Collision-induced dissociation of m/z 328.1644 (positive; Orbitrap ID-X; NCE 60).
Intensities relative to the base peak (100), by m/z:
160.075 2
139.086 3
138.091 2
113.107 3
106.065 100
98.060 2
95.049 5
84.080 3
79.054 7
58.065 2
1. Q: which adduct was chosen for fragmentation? [M+H]+
2. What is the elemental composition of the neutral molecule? C18H21N3O3
3. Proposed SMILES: O=C(C1CC(=O)N(c2ccccc2)C1)N1CCN(C2CC2)C(=O)C1
4. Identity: 1-cyclopropyl-4-(5-oxo-1-phenylpyrrolidine-3-carbonyl)piperazin-2-one
